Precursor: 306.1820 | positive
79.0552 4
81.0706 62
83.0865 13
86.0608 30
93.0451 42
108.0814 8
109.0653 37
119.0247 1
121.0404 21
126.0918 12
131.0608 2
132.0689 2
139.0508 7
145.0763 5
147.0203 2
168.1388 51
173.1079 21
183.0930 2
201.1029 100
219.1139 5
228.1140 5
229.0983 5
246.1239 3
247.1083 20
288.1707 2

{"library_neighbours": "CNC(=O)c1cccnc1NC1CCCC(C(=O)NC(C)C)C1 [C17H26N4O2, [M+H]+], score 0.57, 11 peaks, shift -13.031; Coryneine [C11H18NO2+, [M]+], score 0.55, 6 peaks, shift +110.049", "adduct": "[M+H]+", "formula": "C16H23N3O3", "precursor_ion": "C16H24N3O3+", "fragments": "201.1029 C12H13N2O+; 168.1388 C10H18NO+; 109.0653 C7H9O+; 93.0451 C5H5N2+; 81.0706 C6H9+", "groups": "carboxylic acid, amide, pyridine", "smiles": "CC(C)NC(=O)C1CCCC(Nc2cccc(C(=O)O)n2)C1", "instrument": "Bruker timsTOF Pro 2", "collision_energy": "40 eV", "ccs": "176.6"}
